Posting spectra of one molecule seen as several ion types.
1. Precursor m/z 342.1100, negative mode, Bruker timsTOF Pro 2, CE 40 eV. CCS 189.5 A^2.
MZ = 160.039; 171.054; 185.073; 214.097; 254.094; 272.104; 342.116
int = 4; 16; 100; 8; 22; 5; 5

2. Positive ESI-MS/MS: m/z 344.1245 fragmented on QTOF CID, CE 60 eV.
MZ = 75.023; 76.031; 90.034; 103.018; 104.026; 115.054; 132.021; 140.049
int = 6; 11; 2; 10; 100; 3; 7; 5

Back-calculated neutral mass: 343.1173 from 342.1100 as [M-H]-, 343.1172 from 344.1245 as [M+H]+.
FORMULA	C17H17N3O5
FRAGMENTS	from the [M+H]+ precursor, 140.049 C10H6N+; 103.018 C7H3O+; 76.031 C6H4+; 75.023 C6H3+
SMILES	O=C(O)C1CN(C(=O)c2ccc(-c3nc(C4CC4)no3)cc2)CCO1
